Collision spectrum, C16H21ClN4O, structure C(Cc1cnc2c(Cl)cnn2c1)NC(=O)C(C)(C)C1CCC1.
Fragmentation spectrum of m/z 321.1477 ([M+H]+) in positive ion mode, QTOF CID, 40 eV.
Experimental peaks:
strong (>30%): 180.0326 [C8H7ClN3+] 197.0591 [C8H10ClN4+]
medium (5-30%): 97.1016 [C7H13+] 119.0604 126.0108 130.0171 144.0558 [C8H6N3+] 145.0638 153.0217
weak (<5%): 70.0655 [C4H8N+] 117.0452 [C7H5N2+] 128.0019
